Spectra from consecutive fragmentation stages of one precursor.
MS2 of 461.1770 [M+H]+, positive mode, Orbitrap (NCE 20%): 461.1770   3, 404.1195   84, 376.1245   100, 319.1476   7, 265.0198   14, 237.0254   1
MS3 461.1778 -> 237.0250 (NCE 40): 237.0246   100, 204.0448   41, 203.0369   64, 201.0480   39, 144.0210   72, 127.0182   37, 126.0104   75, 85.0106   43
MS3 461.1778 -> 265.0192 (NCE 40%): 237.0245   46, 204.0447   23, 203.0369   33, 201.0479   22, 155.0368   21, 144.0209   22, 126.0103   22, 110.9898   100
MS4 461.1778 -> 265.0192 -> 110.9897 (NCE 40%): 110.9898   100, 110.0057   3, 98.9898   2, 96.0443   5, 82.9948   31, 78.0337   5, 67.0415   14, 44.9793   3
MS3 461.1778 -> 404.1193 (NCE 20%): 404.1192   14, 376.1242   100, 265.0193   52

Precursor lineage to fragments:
C23H30ClN4O2S+ -(C12H20N2O2)-> C11H10ClN2S+
C23H30ClN4O2S+ -(C11H20N2O)-> C12H10ClN2OS+ -(C7H7ClN2)-> C5H3OS+
C23H30ClN4O2S+ -(C3H7N)-> C20H23ClN3O2S+
Q: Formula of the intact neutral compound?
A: C23H29ClN4O2S
Q: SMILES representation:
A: Cc1ncc(Cl)cc1NCc1ccc(C(=O)NC(CC2CCCC2)C(=O)NC2CC2)s1
